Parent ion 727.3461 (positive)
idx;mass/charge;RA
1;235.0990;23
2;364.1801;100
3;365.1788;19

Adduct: [2M+H]+
Formula: C20H21N5O2
Precursor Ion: C40H43N10O4+
Fragments: 235.0990 C14H11N4+
Smiles: Cc1cc(NCC2(C(N)=O)CCOCC2)n2c(nc3ccccc32)c1C#N
Instrument: Bruker timsTOF Pro 2
Collision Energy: 20/40/60 eV combined
Ccs: 262.6
